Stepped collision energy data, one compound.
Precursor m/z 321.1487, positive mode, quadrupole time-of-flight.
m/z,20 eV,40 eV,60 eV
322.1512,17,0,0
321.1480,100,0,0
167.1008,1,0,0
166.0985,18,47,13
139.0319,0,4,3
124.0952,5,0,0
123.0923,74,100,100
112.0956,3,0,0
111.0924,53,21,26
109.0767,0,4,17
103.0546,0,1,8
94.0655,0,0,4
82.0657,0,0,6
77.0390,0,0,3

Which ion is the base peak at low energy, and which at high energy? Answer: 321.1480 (C16H22ClN4O+) and 123.0923 (C7H11N2+), respectively.
ADDUCT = [M+H]+
FORMULA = C16H21ClN4O
SMILES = Cc1nn(C)c(C)c1CNC(=O)NC(C)c1ccc(Cl)cc1
NAME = 1-[(1S)-1-(4-chlorophenyl)ethyl]-3-[(1,3,5-trimethyl-1H-pyrazol-4-yl)methyl]urea
